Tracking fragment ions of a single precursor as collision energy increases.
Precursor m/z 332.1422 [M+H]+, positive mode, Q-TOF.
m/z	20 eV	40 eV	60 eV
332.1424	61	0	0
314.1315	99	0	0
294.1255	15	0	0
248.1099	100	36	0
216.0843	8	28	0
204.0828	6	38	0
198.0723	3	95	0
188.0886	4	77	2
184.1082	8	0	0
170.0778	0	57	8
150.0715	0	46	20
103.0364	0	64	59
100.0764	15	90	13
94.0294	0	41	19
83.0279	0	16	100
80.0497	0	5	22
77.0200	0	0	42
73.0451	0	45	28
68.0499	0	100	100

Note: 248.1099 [C11H16F2NO3+] is the top peak at low CE, replaced by 68.0499 [C4H6N+] once the energy is high.
Fragment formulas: 314.1315 C14H18F2N3O3+; 248.1099 C11H16F2NO3+; 216.0843 C10H12F2NO2+; 204.0828 C9H12F2NO2+; 198.0723 C10H10F2NO+; 188.0886 C9H12F2NO+; 170.0778 C9H10F2N+; 103.0364 C5H5F2+. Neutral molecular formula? C14H19F2N3O4. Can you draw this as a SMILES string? COC1CC(c2nc(C)no2)N(C(=O)C(F)(F)C2(O)CCC2)C1.
